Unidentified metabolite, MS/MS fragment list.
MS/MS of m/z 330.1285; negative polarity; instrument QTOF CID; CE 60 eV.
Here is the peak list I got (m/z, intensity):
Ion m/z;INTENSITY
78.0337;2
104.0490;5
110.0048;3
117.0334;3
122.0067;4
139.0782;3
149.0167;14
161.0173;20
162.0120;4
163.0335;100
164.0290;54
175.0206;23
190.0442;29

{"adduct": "[M-H]-", "formula": "C17H21N3O2S", "smiles": "C1CC(C(=O)O)CCC12CC(Nc1ncnc3sc(C)cc13)C2"}
